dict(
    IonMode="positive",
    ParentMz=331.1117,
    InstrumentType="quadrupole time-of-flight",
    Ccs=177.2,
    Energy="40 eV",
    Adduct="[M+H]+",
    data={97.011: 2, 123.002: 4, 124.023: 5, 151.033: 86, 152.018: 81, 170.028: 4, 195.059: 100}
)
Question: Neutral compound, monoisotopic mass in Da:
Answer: 330.1038
Question: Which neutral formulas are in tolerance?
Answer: C17H15F5O (+0.4 ppm), C17H18N2O3S (+1.8 ppm), C14H17ClF2N4O (-4.5 ppm), C10H18F3N4O3P (-7.4 ppm); 74 CHNOPSFCl formulas within 10 ppm
Question: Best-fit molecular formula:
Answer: C17H18N2O3S
Question: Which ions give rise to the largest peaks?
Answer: 195.059 C9H11N2OS+, 152.018 C7H6NOS+, 151.033 C7H7N2S+, 124.023 C6H6NS+, 123.002 C5H3N2S+
Question: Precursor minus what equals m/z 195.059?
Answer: C8H8O2
Question: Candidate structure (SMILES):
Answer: COc1ccc2c(c1)CN(C(=O)c1csc(C3CC3)n1)CCO2
